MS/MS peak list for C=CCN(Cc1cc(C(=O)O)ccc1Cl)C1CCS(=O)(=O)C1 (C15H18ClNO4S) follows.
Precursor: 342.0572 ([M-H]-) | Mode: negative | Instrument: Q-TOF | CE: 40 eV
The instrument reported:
- ABUNDANT (> 30 %): 117.002 [C4H5O2S-] 172.044 [C7H10NO2S-]
- LESS ABUNDANT (5–30 %): 63.963 [O2S-] 90.986 [C2H3O2S-] 108.081 [C7H10N-] 125.016 [C7H6Cl-]
- LOW ABUNDANCE (≤ 5 %): 69.034 78.984 [CH3O2S-] 198.127 [C14H16N-]
CCS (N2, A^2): 182.4
